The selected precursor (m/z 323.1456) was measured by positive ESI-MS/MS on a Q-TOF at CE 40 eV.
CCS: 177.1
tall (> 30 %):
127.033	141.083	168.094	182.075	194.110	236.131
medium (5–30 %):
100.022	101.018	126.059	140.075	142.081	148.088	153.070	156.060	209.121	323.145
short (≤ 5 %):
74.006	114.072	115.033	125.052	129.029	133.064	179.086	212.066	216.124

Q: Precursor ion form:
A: [M+H]+
Q: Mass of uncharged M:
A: 322.1376
Q: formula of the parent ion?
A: C14H20FN6S+
Q: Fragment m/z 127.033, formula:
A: C5H7N2S+
Q: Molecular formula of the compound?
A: C14H19FN6S
Q: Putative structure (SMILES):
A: CCc1nsc(N2CCN(c3ncnc(CC)c3F)CC2)n1
